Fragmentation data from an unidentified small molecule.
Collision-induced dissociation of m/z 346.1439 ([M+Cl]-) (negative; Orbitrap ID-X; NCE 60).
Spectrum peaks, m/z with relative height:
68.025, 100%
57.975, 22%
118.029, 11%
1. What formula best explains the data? C17H21N5O
2. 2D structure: CC(C)C(Cn1ccnn1)NC(=O)Cn1ccc2ccccc21
